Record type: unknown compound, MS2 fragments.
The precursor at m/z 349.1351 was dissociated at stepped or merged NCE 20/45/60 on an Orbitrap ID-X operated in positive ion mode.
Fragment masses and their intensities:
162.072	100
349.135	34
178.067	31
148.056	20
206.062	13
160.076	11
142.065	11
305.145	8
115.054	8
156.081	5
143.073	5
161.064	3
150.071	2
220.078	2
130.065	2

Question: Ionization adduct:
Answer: [M+H]+
Question: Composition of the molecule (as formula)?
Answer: C21H17FN2O2
Question: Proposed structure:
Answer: Cc1c(Cc2ccc3ccccc3n2)c2cc(F)ccc2n1CC(=O)O
